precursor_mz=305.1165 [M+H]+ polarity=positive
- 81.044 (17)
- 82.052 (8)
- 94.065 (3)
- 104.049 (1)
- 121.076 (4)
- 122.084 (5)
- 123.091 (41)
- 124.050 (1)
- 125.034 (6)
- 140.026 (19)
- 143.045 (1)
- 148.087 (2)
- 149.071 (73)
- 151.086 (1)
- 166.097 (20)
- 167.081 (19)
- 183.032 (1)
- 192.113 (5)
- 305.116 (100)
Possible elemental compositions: C15H17ClN4O (+0.4 ppm), C10H22F2N2O2S2 (+0.5 ppm), C13H16N6OS (-4.6 ppm), C7H15F3N6O4 (-4.8 ppm); 26 CHNOPSFCl formulas within 5 ppm
Determine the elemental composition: C15H17ClN4O
For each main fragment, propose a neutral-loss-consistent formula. 166.097 C8H12N3O+, 149.071 C8H9N2O+, 140.026 C7H7ClN+, 123.091 C7H11N2+, 81.044 C4H5N2+
Output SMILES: C1CCCc2ncc(C(=O)NC(C)c3ccc(Cl)cn3)n21
Instrument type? Orbitrap ID-X
Collision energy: merged NCE 20/45/60
